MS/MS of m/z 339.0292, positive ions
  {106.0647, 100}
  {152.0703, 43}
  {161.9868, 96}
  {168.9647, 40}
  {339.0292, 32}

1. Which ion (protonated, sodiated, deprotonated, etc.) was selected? [M+H]+
2. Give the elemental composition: C15H12Cl2N2O3
3. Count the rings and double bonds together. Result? 10
4. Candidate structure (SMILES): O=C(O)Cc1ccc(NC(=O)Nc2ccc(Cl)cc2Cl)cc1
5. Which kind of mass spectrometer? Orbitrap ID-X
6. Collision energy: 30% (normalized)
